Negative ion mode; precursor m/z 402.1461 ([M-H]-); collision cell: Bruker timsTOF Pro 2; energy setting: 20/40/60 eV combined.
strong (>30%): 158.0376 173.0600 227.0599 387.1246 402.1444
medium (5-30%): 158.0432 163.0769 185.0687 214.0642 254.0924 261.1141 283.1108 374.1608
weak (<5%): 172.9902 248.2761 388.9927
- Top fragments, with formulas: 387.1246 C22H17N3O4-, 254.0924 C14H12N3O2-, 173.0600 C11H9O2-
- From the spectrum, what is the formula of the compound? C23H21N3O4
- Structure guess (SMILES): CCc1ccc2oc(C(=O)Nc3c(C)n(C)n(-c4ccccc4)c3=O)cc(=O)c2c1
- Exam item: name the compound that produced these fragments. N-(1,5-dimethyl-3-oxo-2-phenyl-2,3-dihydro-1H-pyrazol-4-yl)-6-ethyl-4-oxo-4H-chromene-2-carboxamide
